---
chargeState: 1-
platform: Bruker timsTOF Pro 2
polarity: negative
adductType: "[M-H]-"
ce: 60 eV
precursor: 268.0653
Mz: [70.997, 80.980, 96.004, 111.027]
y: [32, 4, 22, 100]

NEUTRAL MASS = 269.0722
PRECURSOR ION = C12H14NO4S-
FRAGMENTS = 111.027 C6H7S-; 96.004 C5H4S-
FORMULA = C12H15NO4S
RDBE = 6
GROUPS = carboxylic acid; amide; morpholine; thiophene
SMILES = Cc1scc(C(=O)N2CCOCC2C(=O)O)c1C
